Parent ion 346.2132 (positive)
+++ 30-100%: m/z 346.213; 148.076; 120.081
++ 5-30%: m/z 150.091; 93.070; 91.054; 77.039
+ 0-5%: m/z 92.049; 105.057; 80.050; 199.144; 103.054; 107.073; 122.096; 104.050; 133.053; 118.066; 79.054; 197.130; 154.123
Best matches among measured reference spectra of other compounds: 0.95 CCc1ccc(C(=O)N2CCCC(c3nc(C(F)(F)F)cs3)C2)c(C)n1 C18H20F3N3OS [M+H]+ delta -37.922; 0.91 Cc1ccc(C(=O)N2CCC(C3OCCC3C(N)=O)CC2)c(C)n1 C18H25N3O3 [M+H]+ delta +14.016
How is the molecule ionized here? [M+H]+
Give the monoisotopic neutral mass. 345.2052
Formula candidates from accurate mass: C14H30F3N3OS (-0.7 ppm), C11H29ClFN7O2 (+1.1 ppm), C19H27N3O3 (+2.0 ppm), C14H25F2N7O (-8.5 ppm), C15H23N9O (+9.8 ppm); 27 CHNOPSFCl formulas within 10 ppm
Anyone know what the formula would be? C19H27N3O3
Identify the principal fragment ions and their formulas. 150.091 C9H12NO+; 148.076 C9H10NO+; 120.081 C8H10N+; 105.057 C7H7N+; 93.070 C7H9+; 92.049 C6H6N+; 91.054 C7H7+; 77.039 C6H5+
SMILES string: CCc1ccc(C(=O)N2CCC(C3CCC(C(N)=O)O3)CC2)c(C)n1
MS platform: Bruker timsTOF Pro 2
CE: 20/40/60 eV combined
Collision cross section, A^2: 183.2
